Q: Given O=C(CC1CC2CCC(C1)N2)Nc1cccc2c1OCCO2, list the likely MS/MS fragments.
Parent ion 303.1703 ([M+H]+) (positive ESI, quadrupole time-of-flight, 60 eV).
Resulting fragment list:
mz,intensity
77.039,84
78.035,17
79.055,100
81.071,99
91.055,95
93.071,66
95.087,21
96.045,35
106.030,20
107.050,30
107.087,26
109.066,41
109.102,22
110.097,33
124.113,85
132.045,16
150.056,17
152.072,25
152.108,42
CCS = 178.8
